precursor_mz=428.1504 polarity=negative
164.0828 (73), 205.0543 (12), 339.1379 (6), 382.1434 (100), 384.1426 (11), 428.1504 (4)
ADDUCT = [M+HCOO]-
FORMULA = C20H22ClN5O
FRAGMENTS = 382.1434 C20H21ClN5O-; 205.0543 C11H10ClN2-; 164.0828 C8H10N3O-
RDBE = 12
SMILES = Cc1cc(N2CC(C(N)=O)C(c3cnn(C)c3)C2)c2cc(Cl)cc(C)c2n1
INSTRUMENT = Bruker timsTOF Pro 2
COLLISION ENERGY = 20 eV
CCS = 220.2
